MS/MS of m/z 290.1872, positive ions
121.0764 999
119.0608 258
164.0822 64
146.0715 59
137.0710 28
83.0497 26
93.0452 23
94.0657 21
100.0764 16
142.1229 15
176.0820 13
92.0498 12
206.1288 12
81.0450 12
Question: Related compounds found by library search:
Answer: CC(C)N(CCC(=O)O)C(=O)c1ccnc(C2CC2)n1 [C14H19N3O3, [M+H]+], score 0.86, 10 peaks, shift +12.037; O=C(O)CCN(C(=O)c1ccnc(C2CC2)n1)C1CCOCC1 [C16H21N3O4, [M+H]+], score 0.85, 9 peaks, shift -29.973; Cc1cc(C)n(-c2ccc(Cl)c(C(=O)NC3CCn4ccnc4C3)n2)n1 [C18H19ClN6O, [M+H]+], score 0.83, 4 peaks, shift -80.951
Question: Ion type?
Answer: [M+H]+
Question: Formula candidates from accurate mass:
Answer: C14H28NO3P (-2.6 ppm), C16H23N3O2 (+3.1 ppm), C11H24ClN7 (+6.1 ppm), C9H20FN9O (+8.4 ppm), C11H21F2N7 (-9.4 ppm); 10 CHNOPSFCl formulas within 10 ppm
Question: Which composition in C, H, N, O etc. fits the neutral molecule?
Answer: C16H23N3O2
Question: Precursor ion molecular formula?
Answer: C16H24N3O2+
Question: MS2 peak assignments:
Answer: 164.0822 C8H10N3O+, 146.0715 C8H8N3+, 121.0764 C7H9N2+, 119.0608 C7H7N2+
Question: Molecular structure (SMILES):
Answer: CC(C)N(C(=O)c1ccnc(C2CC2)n1)C1CCOCC1
Question: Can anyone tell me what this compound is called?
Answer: 2-cyclopropyl-N-(oxan-4-yl)-N-(propan-2-yl)pyrimidine-4-carboxamide
Question: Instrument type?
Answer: Bruker timsTOF Pro 2
Question: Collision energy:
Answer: 40 eV
Question: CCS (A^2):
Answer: 174.6
